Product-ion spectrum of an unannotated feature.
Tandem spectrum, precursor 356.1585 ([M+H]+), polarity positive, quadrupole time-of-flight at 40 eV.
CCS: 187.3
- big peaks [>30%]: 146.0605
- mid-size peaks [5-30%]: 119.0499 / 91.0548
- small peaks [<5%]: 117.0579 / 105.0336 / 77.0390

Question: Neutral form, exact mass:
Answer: 355.1508
Question: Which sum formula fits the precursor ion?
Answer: C17H21F3N3O2+
Question: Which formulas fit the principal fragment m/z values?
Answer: 146.0605 C9H8NO+
Question: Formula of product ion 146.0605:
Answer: C9H8NO+
Question: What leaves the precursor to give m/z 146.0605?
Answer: C8H13F3N2O
Question: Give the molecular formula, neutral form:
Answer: C17H20F3N3O2
Question: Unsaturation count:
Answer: 8
Question: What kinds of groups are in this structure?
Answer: amide, methoxy, secondary amine, nitrile, benzene ring, piperidine, trifluoromethyl
Question: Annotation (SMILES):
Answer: COc1ccc(CNC2CCC(C(F)(F)F)N(C(C)=O)C2)cc1C#N
